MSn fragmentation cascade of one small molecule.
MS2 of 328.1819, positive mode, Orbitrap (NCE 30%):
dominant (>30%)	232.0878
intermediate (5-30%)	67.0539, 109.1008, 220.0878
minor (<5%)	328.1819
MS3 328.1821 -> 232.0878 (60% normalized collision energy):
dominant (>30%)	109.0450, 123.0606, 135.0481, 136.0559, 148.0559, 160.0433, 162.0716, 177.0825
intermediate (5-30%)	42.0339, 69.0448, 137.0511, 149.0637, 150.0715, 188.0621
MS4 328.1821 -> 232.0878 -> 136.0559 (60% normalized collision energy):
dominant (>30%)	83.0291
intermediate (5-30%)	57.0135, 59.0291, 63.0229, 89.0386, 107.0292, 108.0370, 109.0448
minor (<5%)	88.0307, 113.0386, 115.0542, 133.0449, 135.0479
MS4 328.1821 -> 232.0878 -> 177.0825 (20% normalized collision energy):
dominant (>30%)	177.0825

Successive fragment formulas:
C19H23FN3O+ -(C7H12)-> C12H11FN3O+ -(C2HNO)-> C10H10FN2+
1. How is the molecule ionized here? [M+H]+
2. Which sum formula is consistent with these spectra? C19H22FN3O
3. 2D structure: Cc1ccc(-n2ccnc(NCCC3=CCCCC3)c2=O)cc1F
4. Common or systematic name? 3-{[2-(cyclohex-1-en-1-yl)ethyl]amino}-1-(3-fluoro-4-methylphenyl)-1,2-dihydropyrazin-2-one
